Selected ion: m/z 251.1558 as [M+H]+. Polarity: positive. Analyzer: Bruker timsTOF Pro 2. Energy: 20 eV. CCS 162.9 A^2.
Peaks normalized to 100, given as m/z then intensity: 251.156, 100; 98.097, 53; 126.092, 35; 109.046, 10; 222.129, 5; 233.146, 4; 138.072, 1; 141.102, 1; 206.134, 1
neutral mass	250.1481
precursor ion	C14H20FN2O+
fragments	233.146 C14H18FN2+; 222.129 C13H17FNO+; 126.092 C7H12NO+; 109.046 C7H6F+; 98.097 C6H12N+
neutral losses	H2O (water) to 233.146
diagnostic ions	109.046 = fluorobenzyl
formula	C14H19FN2O
rdbe	6
groups	amide; secondary amine; benzene ring; pyrrolidine; aryl fluoride
smiles	CCC1(C(=O)NCc2ccc(F)cc2)CCNC1
